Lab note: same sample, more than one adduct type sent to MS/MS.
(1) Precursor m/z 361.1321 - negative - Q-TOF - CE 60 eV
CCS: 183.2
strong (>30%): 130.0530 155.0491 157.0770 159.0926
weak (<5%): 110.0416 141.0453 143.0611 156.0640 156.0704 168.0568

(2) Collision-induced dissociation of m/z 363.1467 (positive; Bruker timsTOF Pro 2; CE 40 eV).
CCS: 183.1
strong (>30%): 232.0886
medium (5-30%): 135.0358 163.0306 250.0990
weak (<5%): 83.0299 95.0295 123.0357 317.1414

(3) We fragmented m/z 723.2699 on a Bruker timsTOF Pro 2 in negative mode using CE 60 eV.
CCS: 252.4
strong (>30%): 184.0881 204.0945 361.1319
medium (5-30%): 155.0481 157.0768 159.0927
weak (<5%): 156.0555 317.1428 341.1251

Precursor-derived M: 362.1394 from 361.1321 as [M-H]-, 362.1394 from 363.1467 as [M+H]+, 362.1386 from 723.2699 as [2M-H]-.
FORMULA	C17H19FN4O4
FRAGMENTS	from the [2M-H]- precursor, 361.1319 C17H18FN4O4-; 204.0945 C11H11FN3-; 184.0881 C11H10N3-
NAME	4-[1-(2-fluorophenyl)-5-propyl-1H-1,2,4-triazole-3-carbonyl]morpholine-2-carboxylic acid
SMILES	CCCc1nc(C(=O)N2CCOC(C(=O)O)C2)nn1-c1ccccc1F
